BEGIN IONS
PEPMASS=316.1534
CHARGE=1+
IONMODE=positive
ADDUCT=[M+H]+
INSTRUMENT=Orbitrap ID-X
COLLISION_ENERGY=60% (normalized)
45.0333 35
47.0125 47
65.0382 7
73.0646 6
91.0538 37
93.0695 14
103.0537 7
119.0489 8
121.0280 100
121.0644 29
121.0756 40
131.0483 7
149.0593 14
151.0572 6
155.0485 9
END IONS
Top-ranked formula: C18H21NO4. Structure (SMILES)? COc1ccc(C2(CNC(=O)c3ccco3)CCOCC2)cc1.
